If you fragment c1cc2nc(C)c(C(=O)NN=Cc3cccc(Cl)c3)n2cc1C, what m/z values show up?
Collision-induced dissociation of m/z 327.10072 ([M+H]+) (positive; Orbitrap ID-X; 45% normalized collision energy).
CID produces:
dominant [30-100%]: 147.09141 [C9H11N2+] 188.08181 [C10H10N3O+] | intermediate [5-30%]: 110.05969 133.07572 [C8H9N2+] 145.07573 [C9H9N2+] 146.08360 [C9H10N2+] 172.08680 [C10H10N3+] 173.07093 [C10H9N2O+] 189.08960 190.09749 [C10H12N3O+] | minor [0-5%]: 160.08681 [C9H10N3+] 327.10101 [C17H16ClN4O+]
